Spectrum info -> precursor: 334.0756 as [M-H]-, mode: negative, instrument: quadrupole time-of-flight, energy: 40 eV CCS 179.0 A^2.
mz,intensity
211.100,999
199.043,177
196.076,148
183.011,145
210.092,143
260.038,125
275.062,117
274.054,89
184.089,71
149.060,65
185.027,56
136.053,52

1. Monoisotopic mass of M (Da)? 335.0827
2. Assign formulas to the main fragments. 275.062 C14H13NO3S-, 274.054 C14H12NO3S-, 260.038 C13H10NO3S-, 199.043 C9H11O3S-, 185.027 C8H9O3S-, 183.011 C8H7O3S-
3. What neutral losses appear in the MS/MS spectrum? C3H6O2 (C3H6O2 (methyl acetate or propionic acid)) to 260.038
4. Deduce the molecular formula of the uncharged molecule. C16H17NO5S
5. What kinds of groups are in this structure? carboxylic acid; methoxy; aniline nitrogen; sulfonamide; benzene ring
6. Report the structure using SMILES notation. CCc1cc(S(=O)(=O)Nc2cccc(C(=O)O)c2)ccc1OC
7. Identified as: 3-(3-ethyl-4-methoxybenzenesulfonamido)benzoic acid
